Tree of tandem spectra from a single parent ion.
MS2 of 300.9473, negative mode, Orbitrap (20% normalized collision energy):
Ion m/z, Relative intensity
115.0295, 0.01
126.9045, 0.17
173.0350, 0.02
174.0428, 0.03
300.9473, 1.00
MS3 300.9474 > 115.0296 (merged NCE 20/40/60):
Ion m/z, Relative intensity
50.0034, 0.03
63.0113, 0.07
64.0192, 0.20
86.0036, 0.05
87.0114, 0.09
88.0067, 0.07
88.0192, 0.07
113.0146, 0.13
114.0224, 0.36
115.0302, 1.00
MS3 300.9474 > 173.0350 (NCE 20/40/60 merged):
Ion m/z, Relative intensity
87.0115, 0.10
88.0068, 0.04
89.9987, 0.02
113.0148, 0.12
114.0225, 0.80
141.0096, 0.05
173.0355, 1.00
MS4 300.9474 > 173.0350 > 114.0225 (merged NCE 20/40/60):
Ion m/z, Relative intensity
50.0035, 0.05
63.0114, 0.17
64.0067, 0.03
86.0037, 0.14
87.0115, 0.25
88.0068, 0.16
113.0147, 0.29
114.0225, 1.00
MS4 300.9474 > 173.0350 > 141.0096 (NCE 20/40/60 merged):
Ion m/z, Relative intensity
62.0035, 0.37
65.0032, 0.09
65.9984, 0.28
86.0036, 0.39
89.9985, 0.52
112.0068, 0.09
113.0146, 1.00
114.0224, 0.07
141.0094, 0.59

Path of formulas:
C9H6IN2O2- -(C2H3IO2)-> C7H3N2-
C9H6IN2O2- -(HI)-> C9H5N2O2- -(C2H3O2)-> C7H2N2-
C9H6IN2O2- -(HI)-> C9H5N2O2- -(CH4O)-> C8HN2O-
Which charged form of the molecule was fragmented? [M-H]-
Formula: C9H7IN2O2
Give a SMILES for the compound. c12cc(C(=O)OC)ccc1c(I)[nH]n2
